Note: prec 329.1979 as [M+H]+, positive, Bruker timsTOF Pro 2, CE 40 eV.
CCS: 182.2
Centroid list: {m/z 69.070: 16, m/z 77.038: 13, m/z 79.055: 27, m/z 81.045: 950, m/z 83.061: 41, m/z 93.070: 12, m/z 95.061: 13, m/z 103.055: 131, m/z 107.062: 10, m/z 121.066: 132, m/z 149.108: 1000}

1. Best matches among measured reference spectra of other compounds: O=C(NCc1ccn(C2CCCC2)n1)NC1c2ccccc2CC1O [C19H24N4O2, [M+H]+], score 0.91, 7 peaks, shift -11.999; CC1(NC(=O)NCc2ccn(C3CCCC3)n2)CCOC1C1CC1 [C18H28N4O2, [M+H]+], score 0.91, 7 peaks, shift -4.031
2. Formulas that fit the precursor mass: C18H24N4O2 (+2.1 ppm), C13H30FN2O4P (-6.4 ppm), C11H21FN10O (+6.8 ppm), C15H28N4O2S (-8.1 ppm), C11H29N4O5P (+9.3 ppm); 29 CHNOPSFCl formulas within 10 ppm
3. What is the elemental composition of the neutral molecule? C18H24N4O2
4. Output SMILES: O=C(NCc1ccn(C2CCCC2)n1)NC(CO)c1ccccc1
5. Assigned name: 3-[(1-cyclopentyl-1H-pyrazol-3-yl)methyl]-1-[(1S)-2-hydroxy-1-phenylethyl]urea
